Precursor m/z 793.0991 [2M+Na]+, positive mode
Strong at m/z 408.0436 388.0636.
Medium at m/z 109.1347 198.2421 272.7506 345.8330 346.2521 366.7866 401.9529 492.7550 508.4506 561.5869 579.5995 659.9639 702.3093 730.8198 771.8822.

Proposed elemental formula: C17H16BrN5O. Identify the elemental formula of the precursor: C34H32Br2N10NaO2+. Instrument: Bruker timsTOF Pro 2. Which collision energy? 40 eV. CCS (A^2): 269.4.
